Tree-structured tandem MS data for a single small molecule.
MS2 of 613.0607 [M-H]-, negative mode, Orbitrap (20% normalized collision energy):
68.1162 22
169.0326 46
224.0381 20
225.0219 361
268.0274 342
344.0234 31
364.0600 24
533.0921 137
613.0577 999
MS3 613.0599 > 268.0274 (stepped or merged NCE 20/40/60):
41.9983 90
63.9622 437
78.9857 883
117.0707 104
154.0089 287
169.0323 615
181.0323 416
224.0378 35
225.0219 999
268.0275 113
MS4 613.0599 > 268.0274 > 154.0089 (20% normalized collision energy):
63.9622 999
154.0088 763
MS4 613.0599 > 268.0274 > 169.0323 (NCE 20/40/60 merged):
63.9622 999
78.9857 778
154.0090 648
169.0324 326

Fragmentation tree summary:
C29H23Cl2N2O7S- -(C18H13Cl2NO2)-> C11H10NO5S- -(C4H4NO3)-> C7H6O2S-
C29H23Cl2N2O7S- -(C18H13Cl2NO2)-> C11H10NO5S- -(C3HNO3)-> C8H9O2S-
Formula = C29H24Cl2N2O7S
Smiles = CS(=O)(=O)c1cccc(CC(NC(=O)c2c(Cl)cc3c(c2Cl)CCN(C(=O)c2ccc4ccoc4c2)C3)C(=O)O)c1
Name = Lifitegrast
